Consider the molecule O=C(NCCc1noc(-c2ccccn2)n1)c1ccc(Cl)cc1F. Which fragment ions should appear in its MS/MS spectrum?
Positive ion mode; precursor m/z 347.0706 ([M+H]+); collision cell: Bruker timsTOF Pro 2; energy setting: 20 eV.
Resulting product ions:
Mass:
106.029 123.055 156.986 173.082 174.066 217.073 224.039 329.063 347.071
abundance:
4 2 100 30 10 5 10 3 35
CCS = 176.2
